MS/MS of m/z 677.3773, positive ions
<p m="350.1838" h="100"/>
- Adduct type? [2M+Na]+
- How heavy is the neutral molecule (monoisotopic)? 327.1947
- Neutral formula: C19H25N3O2
- Instrument: Bruker timsTOF Pro 2
- CE: 20/40/60 eV combined
- CCS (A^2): 272.5
